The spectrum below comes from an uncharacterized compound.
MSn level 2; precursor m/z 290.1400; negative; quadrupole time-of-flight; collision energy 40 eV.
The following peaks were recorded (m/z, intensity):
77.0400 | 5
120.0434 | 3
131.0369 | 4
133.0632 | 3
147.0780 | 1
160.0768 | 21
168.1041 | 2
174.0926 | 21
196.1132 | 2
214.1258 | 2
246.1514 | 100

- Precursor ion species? [M-H]-
- Suggest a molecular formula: C16H21NO4
- Equivalents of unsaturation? 7
- Which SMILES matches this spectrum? C1(C)C(NC(=O)c2cccc(C(=O)O)c2)C(C)(C)C1OC
